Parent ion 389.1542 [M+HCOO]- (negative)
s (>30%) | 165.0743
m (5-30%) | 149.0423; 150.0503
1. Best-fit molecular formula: C19H24N2O2S
2. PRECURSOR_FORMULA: C20H25N2O4S-
3. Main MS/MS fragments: 165.0743 C10H13S-, 150.0503 C9H10S-, 149.0423 C9H9S-
4. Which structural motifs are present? amide, alcohol, thioether, benzene ring, pyridine
5. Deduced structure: CC(C)(C)c1ccc(SCC(=O)NC(CO)c2ccccn2)cc1
6. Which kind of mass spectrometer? Bruker timsTOF Pro 2
7. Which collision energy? 60 eV
8. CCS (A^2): 195.4
